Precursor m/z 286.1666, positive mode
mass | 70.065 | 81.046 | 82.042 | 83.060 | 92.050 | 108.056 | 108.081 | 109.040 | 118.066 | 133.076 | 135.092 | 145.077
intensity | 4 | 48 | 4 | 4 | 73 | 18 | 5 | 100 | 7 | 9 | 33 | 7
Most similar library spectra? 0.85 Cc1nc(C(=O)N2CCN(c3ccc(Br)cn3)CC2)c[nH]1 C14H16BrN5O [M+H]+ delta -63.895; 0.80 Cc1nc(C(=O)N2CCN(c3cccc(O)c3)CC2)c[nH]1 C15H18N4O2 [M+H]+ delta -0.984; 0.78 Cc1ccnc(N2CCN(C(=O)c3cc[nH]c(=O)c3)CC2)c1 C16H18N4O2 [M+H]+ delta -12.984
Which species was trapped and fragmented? [M+H]+
Write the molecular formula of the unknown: C15H19N5O
Give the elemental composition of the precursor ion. C15H20N5O+
Best-matching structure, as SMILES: Cc1ccnc(N2CCN(C(=O)c3c[nH]c(C)n3)CC2)c1
What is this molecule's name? 1-(2-methyl-1H-imidazole-4-carbonyl)-4-(4-methylpyridin-2-yl)piperazine
Which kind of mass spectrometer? Bruker timsTOF Pro 2
Energy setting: 60 eV
Collision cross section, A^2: 163.5
